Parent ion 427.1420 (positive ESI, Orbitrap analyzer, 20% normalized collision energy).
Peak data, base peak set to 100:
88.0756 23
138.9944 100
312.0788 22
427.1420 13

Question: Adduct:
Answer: [M+H]+
Question: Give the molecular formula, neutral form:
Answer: C23H23ClN2O4
Question: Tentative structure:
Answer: COc1ccc2c(c1)c(CC(=O)N1CCOCC1)c(C)n2C(=O)c1ccc(Cl)cc1
